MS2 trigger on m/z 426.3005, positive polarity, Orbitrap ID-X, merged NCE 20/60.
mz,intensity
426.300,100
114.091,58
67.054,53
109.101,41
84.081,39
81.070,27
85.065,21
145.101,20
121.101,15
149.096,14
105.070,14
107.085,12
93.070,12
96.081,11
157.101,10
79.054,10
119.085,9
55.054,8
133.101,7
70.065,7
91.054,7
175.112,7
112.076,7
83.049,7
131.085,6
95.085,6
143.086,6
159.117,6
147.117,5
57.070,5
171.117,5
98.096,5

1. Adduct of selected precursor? [M+H]+
2. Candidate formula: C27H39NO3
3. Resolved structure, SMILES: CC1=C2C(=O)C3C(CC=C4CC(O)CCC43C)C2CCC12OC1CC(C)CNC1C2C
4. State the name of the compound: Jervine
